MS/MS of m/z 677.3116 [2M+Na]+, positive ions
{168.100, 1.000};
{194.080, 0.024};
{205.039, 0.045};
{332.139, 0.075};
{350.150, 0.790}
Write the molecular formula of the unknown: C15H22FN3O4
Top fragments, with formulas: 168.100 C7H15NNaO2+
Name: N-[(3-fluoro-4-methoxypyridin-2-yl)methyl]-2-(hydroxymethyl)-4-methoxy-2-methylpyrrolidine-1-carboxamide
Canonical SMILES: COc1ccnc(CNC(=O)N2CC(OC)CC2(C)CO)c1F
Which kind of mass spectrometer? Bruker timsTOF Pro 2
Which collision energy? 60 eV
Collision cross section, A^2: 249.0
